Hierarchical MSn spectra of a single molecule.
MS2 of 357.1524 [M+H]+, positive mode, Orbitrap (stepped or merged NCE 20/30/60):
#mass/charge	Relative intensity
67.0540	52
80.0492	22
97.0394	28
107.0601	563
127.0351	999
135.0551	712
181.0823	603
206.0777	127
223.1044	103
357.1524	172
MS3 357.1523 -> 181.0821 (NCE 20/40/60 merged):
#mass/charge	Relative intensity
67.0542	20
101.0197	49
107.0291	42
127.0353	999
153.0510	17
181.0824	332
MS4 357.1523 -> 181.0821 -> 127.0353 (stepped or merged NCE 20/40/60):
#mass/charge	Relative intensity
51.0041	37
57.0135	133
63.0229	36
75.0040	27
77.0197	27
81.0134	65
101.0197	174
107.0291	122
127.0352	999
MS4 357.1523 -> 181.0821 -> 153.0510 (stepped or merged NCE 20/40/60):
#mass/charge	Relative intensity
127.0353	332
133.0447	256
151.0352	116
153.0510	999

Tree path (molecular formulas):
C19H19F2N4O+ -(C8H8N4O)-> C11H11F2+ -(C4H6)-> C7H5F2+
C19H19F2N4O+ -(C8H8N4O)-> C11H11F2+ -(C2H4)-> C9H7F2+
Best-fit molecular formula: C19H18F2N4O
Please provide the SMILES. n1ccnc(CCc2nc(C3(c4ccc(F)cc4F)CCCC3)no2)c1
